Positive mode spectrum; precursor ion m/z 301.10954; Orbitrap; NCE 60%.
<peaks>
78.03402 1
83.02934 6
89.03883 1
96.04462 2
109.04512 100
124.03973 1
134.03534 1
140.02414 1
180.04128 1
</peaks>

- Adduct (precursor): [M+H]+
- Based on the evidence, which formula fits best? C15H13FN4O2
- Fragmentation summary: 109.04512 C7H6F+
- Peaks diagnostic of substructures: 109.04512 = fluorobenzyl
- Detected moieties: amide, benzene ring, pyridine, aryl fluoride
- Structure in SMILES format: CN(Cc1ccccc1F)C(=O)c1cccn2c(=O)[nH]nc12
